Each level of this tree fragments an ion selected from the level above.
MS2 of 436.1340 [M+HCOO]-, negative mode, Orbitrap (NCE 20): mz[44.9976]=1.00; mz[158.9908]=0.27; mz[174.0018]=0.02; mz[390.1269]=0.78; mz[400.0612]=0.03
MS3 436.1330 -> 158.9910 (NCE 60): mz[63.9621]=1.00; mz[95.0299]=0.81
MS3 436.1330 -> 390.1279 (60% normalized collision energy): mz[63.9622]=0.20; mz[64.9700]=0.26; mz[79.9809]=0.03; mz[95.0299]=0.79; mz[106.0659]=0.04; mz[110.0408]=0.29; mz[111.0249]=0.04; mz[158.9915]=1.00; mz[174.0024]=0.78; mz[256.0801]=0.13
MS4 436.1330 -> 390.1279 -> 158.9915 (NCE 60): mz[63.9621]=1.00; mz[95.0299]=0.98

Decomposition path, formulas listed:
C20H23FN3O5S- -(CH2O2)-> C19H21FN3O3S-
formula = C19H22FN3O3S
smiles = O=C(CC1CCCCN1S(=O)(=O)c1ccc(F)cc1)NCc1cccnc1
